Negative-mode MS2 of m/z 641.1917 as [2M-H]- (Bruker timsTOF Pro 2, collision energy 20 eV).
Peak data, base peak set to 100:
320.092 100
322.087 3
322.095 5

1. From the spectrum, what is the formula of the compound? C14H16ClN5O2
2. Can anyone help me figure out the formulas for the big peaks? 320.092 C14H15ClN5O2-
